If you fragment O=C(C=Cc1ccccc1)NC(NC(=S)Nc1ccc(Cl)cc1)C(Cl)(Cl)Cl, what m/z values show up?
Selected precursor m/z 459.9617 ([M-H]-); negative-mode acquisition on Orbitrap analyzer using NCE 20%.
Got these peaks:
57.976 : 8 [CNS-], 151.007 : 53, 171.056 : 22 [C10H7N2O-],
173.072 : 83 [C10H9N2O-], 209.989 : 6 [C8H5ClN3S-], 255.009 : 100 [C11H9Cl2N2O-],
352.030 : 80 [C18H11ClN3OS-], 388.007 : 19 [C18H12Cl2N3OS-]
